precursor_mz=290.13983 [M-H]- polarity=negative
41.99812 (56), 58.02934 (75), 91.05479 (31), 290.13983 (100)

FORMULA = C16H21NO4
GROUPS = carboxylic acid, amide, benzene ring
SMILES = O=C(CC1CCCCO1)NCCc1cccc(C(=O)O)c1
INSTRUMENT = Orbitrap ID-X
COLLISION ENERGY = 30% (normalized)
